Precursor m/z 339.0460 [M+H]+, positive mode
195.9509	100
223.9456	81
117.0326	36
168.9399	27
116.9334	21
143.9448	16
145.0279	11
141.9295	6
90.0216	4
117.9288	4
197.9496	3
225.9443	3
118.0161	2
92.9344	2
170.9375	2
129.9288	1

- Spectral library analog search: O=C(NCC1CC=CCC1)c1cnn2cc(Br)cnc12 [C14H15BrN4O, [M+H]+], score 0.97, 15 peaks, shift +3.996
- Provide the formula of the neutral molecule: C13H15BrN4O2
- Main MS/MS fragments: 223.9456 C7H3BrN3O+; 195.9509 C6H3BrN3+
- Structure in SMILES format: CCOC1CCN(C(=O)c2cnn3cc(Br)cnc23)C1
- Name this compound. (3S)-1-{6-bromopyrazolo[1,5-a]pyrimidine-3-carbonyl}-3-ethoxypyrrolidine
- Instrument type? Bruker timsTOF Pro 2
- CE: 60 eV
- Collision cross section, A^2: 166.4
